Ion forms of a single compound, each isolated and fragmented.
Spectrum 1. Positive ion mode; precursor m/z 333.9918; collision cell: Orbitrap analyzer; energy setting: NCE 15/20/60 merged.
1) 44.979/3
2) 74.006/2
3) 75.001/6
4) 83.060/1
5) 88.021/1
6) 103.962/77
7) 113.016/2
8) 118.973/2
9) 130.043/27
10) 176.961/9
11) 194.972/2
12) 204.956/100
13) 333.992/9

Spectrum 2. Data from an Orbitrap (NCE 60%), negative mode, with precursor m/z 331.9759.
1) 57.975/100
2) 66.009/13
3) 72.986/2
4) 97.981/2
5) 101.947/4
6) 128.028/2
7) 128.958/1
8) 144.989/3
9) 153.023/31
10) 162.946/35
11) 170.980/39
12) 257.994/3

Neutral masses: 332.9845 from 333.9918 as [M+H]+, 332.9832 from 331.9759 as [M-H]-.
formula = C9H11N5OS4
fragments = from the [M+H]+ precursor, 204.956 C5H5N2OS3+, 176.961 C4H5N2S3+, 130.043 C4H8N3S+
smiles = CCc1nnc(NC(=O)CSc2nc(SC)ns2)s1
